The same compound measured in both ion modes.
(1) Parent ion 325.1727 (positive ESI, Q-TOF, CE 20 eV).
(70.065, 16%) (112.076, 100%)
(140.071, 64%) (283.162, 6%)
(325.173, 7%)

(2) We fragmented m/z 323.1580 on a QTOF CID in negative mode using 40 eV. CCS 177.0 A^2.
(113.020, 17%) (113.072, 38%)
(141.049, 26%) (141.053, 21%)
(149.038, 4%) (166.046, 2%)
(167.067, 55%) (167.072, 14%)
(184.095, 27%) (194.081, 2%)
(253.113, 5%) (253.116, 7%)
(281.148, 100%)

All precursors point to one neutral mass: 324.1654 from 325.1727 as [M+H]+; 324.1653 from 323.1580 as [M-H]-.
Question: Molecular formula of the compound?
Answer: C17H22F2N2O2
Question: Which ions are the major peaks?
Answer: from the [M-H]- precursor, 281.148 C15H19F2N2O-; 184.095 C10H12F2N-; 167.067 C10H9F2-; 141.053 C8H7F2-; 113.072 C5H9N2O-
Question: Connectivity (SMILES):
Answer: CC(=O)N1CCCC1C(=O)NC(C)CCc1ccc(F)c(F)c1
